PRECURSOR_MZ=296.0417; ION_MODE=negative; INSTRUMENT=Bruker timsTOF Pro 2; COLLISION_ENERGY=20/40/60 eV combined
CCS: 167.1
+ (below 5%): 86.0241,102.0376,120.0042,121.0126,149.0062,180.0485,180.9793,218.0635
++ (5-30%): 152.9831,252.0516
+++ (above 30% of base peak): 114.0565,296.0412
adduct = [M-H]-
candidate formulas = C13H15NO3S2 (-1.2 ppm), C9H12FNO9 (-2.1 ppm), C12H10F2N3O2P (+3.7 ppm), C7H12ClF4N3O3 (-4.6 ppm), C9H16Cl2F3NO2 (-6.9 ppm); 49 CHNOPSFCl formulas within 10 ppm
formula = C13H15NO3S2
precursor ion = C13H14NO3S2-
smiles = O=C(O)CN(C(=O)C1SCCc2sccc21)C1CC1
name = 2-(N-cyclopropyl-1-{4H,6H,7H-thieno[3,2-c]thiopyran-4-yl}formamido)acetic acid
